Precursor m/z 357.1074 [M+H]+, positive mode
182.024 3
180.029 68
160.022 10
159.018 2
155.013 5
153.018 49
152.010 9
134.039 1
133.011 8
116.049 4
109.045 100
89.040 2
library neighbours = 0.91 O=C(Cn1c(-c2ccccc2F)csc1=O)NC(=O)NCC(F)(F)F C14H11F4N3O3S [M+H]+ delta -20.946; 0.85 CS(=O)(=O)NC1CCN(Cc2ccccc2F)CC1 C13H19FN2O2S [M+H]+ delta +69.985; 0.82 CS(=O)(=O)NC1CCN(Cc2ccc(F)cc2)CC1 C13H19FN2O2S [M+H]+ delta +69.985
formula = C19H17FN2O2S
precursor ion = C19H18FN2O2S+
fragments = 180.029 C9H7FNS+, 160.022 C9H6NS+, 116.049 C8H6N+, 109.045 C7H6F+
smiles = CCc1ccc(NC(=O)Cn2c(-c3cccc(F)c3)csc2=O)cc1
instrument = Bruker timsTOF Pro 2
collision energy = 60 eV
ccs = 184.5
